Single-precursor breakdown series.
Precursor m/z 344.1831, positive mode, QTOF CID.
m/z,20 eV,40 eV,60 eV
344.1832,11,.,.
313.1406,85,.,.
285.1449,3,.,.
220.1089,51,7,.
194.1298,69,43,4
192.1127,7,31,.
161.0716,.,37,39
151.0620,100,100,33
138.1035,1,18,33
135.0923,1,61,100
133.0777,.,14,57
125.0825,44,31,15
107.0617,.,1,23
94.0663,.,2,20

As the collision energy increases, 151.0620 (C6H7N4O+) gives way to 135.0923 (C8H11N2+) as the dominant ion.
Identify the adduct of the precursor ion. [M+H]+
Product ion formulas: 313.1406 C15H17N6O2+, 220.1089 C11H14N3O2+, 194.1298 C10H16N3O+, 192.1127 C10H14N3O+, 161.0716 C9H9N2O+, 151.0620 C6H7N4O+, 138.1035 C7H12N3+, 135.0923 C8H11N2+
Elemental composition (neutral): C16H21N7O2
Give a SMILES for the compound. Cc1c(C2C(C(=O)Nc3nncn3C3CC3)CC(=O)N2C)cnn1C
